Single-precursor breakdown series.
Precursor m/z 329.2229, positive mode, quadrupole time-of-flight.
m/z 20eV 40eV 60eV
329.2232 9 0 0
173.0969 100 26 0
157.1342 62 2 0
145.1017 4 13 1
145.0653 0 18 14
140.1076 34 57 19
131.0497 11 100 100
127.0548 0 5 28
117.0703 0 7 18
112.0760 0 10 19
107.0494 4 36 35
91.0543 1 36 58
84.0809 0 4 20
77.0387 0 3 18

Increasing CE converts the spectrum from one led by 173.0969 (C12H13O+) to one led by 131.0497 (C9H7O+).
1. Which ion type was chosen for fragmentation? [M+H]+
2. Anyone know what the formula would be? C20H28N2O2
3. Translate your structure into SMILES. O=C1CCCCN1CCCNC1CC2(CCC2)Oc2ccccc21
